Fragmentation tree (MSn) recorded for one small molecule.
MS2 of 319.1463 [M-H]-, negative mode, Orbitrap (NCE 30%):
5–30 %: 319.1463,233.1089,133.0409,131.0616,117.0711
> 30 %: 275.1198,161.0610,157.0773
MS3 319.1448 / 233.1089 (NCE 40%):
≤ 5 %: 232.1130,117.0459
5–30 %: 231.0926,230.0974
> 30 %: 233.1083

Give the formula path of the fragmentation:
C20H19N2O2-, minus C4H6O2 gives C16H13N2-
Q: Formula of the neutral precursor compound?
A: C20H20N2O2
Q: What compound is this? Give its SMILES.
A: Cc1ccc(C2Nc3ccccc3NC3=C2C(=O)OC(C)C3)cc1
